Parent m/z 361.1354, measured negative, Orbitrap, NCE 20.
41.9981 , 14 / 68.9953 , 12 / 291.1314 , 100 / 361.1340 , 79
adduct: [M-H]-
formula: C14H20F6N2O2
fragments: 291.1314 C13H18F3N2O2-, 68.9953 CF3-, 41.9981 CNO-
smiles: CC1(C)CC(NC(=O)C(F)(F)F)CC(C)(CNC(=O)C(F)(F)F)C1
